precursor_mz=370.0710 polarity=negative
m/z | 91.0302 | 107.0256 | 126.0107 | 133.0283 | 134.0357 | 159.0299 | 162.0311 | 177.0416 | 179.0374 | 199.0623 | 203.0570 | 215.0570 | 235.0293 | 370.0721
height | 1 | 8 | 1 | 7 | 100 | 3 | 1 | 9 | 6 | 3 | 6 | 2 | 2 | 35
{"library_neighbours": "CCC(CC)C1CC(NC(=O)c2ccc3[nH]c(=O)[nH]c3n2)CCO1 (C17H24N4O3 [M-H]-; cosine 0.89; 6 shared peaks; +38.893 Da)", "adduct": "[M-H]-", "formula": "C17H14ClN5O3", "groups": "amide; lactam; benzene ring; pyridine; imidazole; aryl chloride", "smiles": "O=C(NC1CCN(c2cccc(Cl)c2)C1=O)c1ccc2[nH]c(=O)[nH]c2n1", "name": "N-[1-(3-chlorophenyl)-2-oxopyrrolidin-3-yl]-2-oxo-1H,2H,3H-imidazo[4,5-b]pyridine-5-carboxamide", "instrument": "Bruker timsTOF Pro 2", "collision_energy": "40 eV", "ccs": "196.6"}
